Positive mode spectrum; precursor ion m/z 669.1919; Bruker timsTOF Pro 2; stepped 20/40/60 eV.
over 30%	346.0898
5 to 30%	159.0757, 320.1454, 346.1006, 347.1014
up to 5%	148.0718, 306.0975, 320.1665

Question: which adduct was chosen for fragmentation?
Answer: [2M+Na]+
Question: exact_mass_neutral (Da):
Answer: 323.1018
Question: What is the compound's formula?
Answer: C16H13N5O3
Question: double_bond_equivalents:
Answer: 13
Question: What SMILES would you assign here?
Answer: O=C(NCc1nc(-c2ccccc2)n[nH]1)c1cccc([N+](=O)[O-])c1
